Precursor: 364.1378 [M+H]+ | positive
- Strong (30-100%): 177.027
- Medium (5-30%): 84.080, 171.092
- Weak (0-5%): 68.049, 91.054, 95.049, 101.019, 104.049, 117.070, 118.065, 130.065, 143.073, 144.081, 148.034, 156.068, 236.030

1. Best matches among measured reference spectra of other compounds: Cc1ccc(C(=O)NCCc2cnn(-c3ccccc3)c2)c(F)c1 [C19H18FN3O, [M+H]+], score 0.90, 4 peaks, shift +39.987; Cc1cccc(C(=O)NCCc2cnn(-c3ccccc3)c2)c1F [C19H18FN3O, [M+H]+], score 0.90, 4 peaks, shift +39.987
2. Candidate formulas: C17H16F3N5O (-0.5 ppm), C14H23ClFN5OS (+2.6 ppm), C13H23FN5O2PS (+3.1 ppm); 42 CHNOPSFCl formulas within 5 ppm
3. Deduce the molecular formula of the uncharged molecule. C17H16F3N5O
4. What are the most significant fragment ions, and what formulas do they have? 177.027 C6H4F3N2O+, 171.092 C11H11N2+
5. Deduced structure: Cn1cc(C(=O)NCCc2ccn(-c3ccccc3)n2)c(C(F)(F)F)n1
6. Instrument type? Orbitrap ID-X
7. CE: NCE 60%
